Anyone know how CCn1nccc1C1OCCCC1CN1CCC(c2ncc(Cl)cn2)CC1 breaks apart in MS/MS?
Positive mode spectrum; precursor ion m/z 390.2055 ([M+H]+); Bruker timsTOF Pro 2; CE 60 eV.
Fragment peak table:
strong (>30%): 167.0377 [C8H8ClN2+]
medium (5-30%): 132.0685 [C8H8N2+] 152.0143 181.0532 [C9H10ClN2+] 210.0793 [C10H13ClN3+]
weak (<5%): 96.0814 [C6H10N+] 131.0608 [C8H7N2+] 165.0225 [C8H6ClN2+] 166.0293
CCS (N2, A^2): 192.4
